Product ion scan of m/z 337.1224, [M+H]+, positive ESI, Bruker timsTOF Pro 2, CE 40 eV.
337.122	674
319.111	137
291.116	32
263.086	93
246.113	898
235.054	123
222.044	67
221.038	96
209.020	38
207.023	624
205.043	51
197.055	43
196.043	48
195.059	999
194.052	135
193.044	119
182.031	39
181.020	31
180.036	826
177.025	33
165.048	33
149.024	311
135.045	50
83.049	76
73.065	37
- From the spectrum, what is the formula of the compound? C16H20N2O4S
- Which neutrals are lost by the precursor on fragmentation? H2O (water) to 319.111
- Annotated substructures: carboxylic acid, amide, methoxy, benzene ring, thiazole
- Structure, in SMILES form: COc1cc2nc(C)sc2cc1NC(=O)CC(C)(C)CC(=O)O
